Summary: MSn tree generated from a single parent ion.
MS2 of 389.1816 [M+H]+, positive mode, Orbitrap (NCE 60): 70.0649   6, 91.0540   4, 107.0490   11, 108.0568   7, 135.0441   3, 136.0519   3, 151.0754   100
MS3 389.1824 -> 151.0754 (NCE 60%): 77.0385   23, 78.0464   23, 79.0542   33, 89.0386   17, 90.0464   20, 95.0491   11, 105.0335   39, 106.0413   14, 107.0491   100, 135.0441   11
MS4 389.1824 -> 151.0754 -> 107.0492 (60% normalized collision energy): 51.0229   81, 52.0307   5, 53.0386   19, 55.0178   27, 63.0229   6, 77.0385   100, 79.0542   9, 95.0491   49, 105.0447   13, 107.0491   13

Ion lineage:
C19H25N4O5+ -(C10H14N4O3)-> C9H11O2+ -(C2H4O)-> C7H7O+
Anyone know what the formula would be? C19H24N4O5
Output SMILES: COc1ccc(CNC(=O)N2CCC(Oc3nccnc3OC)C2)cc1OC
Name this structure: N-(3,4-dimethoxybenzyl)-3-((3-methoxypyrazin-2-yl)oxy)pyrrolidine-1-carboxamide
